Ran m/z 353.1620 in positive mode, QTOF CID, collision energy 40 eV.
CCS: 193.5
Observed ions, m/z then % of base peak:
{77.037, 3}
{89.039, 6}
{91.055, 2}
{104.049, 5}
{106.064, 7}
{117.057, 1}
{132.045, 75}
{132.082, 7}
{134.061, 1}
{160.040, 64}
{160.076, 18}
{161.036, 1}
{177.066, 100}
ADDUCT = [M+H]+
PRECURSOR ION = C19H21N4O3+
FRAGMENTS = 177.066 C9H9N2O2+, 160.040 C9H6NO2+, 132.045 C8H6NO+
FORMULA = C19H20N4O3
RDBE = 12
SMILES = NC(=O)NCc1ccc(C(=O)NC2CCN(c3ccccc3)C2=O)cc1
